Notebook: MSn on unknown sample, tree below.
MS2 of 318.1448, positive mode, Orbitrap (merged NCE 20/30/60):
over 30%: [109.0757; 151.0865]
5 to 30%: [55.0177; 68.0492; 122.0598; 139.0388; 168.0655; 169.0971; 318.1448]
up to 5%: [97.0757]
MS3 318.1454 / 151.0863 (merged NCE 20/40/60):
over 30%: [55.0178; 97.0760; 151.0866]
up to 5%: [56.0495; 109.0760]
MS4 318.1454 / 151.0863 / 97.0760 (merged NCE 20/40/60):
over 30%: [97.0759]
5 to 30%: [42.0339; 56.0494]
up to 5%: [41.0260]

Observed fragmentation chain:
C16H20N3O4+, minus C8H9NO3 gives C8H11N2O+, minus C3H2O gives C5H9N2+
adduct: [M+H]+
formula: C16H19N3O4
smiles: Cc1nn(C)cc1CCC(=O)N1CCc2occc2C1C(=O)O
